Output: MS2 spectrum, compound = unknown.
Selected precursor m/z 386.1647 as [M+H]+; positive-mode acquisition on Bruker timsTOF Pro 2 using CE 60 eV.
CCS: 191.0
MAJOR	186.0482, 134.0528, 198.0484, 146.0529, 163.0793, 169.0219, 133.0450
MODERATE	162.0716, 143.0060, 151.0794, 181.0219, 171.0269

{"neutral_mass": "385.1568", "precursor_ion": "C18H26ClFN3O3+", "formula": "C18H25ClFN3O3", "rdbe": "7", "smiles": "CC(C)(C)N1CCC(NC(=O)NCCC(=O)O)C1c1ccc(Cl)c(F)c1"}
